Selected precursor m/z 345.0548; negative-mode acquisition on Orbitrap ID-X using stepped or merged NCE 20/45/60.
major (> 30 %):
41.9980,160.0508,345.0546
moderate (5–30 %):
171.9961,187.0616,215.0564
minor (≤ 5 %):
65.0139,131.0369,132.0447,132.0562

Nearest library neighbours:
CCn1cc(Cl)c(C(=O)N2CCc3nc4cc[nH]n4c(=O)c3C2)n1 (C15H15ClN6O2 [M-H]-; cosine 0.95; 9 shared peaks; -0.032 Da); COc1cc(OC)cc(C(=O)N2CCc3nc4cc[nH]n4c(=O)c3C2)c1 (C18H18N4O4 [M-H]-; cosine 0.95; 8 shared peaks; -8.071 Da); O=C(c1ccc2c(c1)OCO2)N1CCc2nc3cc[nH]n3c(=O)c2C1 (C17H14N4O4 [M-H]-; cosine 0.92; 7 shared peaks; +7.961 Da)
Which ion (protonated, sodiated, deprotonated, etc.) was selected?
[M-H]-
Exact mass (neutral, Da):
346.0633
Predicted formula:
C16H12ClFN4O2
Hallmark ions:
41.9980 = cyanate
Assigned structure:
c1cc2nc3c(c(=O)n2[nH]1)CN(C(=O)c1cc(F)ccc1Cl)CC3
